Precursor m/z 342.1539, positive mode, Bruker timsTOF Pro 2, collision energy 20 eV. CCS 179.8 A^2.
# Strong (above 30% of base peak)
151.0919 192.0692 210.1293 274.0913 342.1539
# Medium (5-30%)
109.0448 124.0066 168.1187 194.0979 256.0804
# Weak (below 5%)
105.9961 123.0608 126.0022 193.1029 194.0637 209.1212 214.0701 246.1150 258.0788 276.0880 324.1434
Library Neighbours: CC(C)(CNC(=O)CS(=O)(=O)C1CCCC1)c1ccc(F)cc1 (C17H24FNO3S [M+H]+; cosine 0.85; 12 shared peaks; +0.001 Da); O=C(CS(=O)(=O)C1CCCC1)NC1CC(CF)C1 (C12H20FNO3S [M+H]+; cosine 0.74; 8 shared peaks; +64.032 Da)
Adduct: [M+H]+
Formula: C17H24FNO3S
Fragments: 210.1293 C12H17FNO+; 192.0692 C7H14NO3S+; 151.0919 C10H12F+
Groups: amide, sulfone, benzene ring, aryl fluoride
Smiles: CC(C)(CNC(=O)CS(=O)(=O)C1CCCC1)c1cccc(F)c1
